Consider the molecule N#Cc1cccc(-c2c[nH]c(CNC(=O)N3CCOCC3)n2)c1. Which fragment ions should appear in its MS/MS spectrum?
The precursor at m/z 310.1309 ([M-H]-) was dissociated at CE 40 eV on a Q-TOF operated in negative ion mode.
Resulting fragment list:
strong (>30%): 168.0563 129.0664
medium (5-30%): 267.1253 182.0713 181.0640 141.0463
weak (<5%): 195.1017 86.0600
